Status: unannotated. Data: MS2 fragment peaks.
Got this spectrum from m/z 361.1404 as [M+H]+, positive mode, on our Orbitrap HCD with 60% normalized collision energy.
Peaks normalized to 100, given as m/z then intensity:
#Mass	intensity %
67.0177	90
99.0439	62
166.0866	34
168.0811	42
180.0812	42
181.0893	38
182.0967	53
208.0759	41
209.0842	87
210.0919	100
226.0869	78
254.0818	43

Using [M+H]+, the arithmetic 361.1404 - 1.0073 gives 360.1331 Da for M.
Formula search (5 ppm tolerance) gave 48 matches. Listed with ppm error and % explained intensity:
C11H20N8O4S +0.8 ppm, 100%
C19H16N6O2 -1.0 ppm, 94%
C18H20N2O6 +2.7 ppm, 100%
C16H17FN6O3 -4.1 ppm, 100%
Fragment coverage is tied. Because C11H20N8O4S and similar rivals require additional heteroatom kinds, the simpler C18H20N2O6 is chosen (+2.7 ppm; RDBE 10).
Fragment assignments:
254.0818 C15H12NO3+, loss of C3H9NO3
226.0869 C14H12NO2+, loss of C4H9NO4
210.0919 C14H12NO+, loss of C4H9NO5
182.0967 C13H12N+, loss of C5H9NO6
181.0893 C13H11N+, loss of C5H10NO6
180.0812 C13H10N+, loss of C5H11NO6
168.0811 C12H10N+, loss of C6H11NO6
99.0439 C5H7O2+, loss of C13H14N2O4
67.0177 C4H3O+, loss of C14H18N2O5
Substructures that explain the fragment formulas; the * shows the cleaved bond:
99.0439 *C(C)=C(*)C(=O)OC
Which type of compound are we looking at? Organoheterocyclic compounds > Pyridines and derivatives > Hydropyridines
Confirmed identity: nitrendipine, C18H20N2O6, CCOC(=O)C1=C(C)NC(C)=C(C(=O)OC)C1c1cccc([N+](=O)[O-])c1
